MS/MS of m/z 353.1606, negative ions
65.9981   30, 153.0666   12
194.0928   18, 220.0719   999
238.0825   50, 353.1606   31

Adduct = [M-H]-
Formula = C19H22N4O3
Fragments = 220.0719 C10H10N3O3-
Class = Organoheterocyclic compounds > Indoles and derivatives
Smiles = c1(=O)cc(N2CCOCC2)[nH]c(CC(=O)N2c3ccccc3CC2C)n1
Instrument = Orbitrap ID-X
Collision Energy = NCE 30
